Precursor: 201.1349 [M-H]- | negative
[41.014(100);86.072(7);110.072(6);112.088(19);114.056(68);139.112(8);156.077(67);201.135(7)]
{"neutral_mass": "202.1430", "formula": "C8H18N4O2", "fragments": "156.077 C6H10N3O2-; 114.056 C5H8NO2-; 112.088 C5H10N3-; 110.072 C5H8N3-; 86.072 C3H8N3-; 41.014 CHN2-", "rdbe": "2", "class": "Amino acids, peptides, and analogues", "np_class": "Amino acids and Peptides > Small peptides", "smiles": "CN(C)C(N)=NCCCC(N)C(=O)O", "name": "(2S)-2-amino-5-[(N,N-dimethylcarbamimidoyl)amino]pentanoic acid", "instrument": "Orbitrap ID-X", "collision_energy": "NCE 30"}
